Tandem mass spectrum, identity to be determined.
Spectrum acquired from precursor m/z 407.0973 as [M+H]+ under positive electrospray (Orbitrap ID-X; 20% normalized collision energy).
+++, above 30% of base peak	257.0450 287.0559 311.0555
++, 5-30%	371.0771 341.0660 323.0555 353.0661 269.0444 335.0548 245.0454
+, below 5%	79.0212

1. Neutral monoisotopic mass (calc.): 406.0900
2. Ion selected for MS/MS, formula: C19H19O10+
3. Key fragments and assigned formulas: 371.0771 C19H15O8+, 353.0661 C19H13O7+, 341.0660 C18H13O7+, 323.0555 C18H11O6+, 311.0555 C17H11O6+, 287.0559 C15H11O6+, 269.0444 C15H9O5+, 257.0450 C14H9O5+
4. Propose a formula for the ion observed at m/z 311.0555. C17H11O6+
5. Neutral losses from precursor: H4O2 (two waters) to 371.0771
6. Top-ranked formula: C19H18O10
7. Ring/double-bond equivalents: 11
8. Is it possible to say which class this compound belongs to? Benzopyrans / 1-benzopyrans
9. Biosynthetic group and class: Shikimates and Phenylpropanoids / Xanthones / Plant xanthones
10. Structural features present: phenol; alcohol; benzene ring
11. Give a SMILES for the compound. O=c1c2cc(O)ccc2oc2c(C3OC(CO)C(O)C(O)C3O)c(O)cc(O)c12
12. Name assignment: Lancerin
13. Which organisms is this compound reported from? Polygala tenuifolia, Polygala caudata, Tripterospermum lanceolatum and others
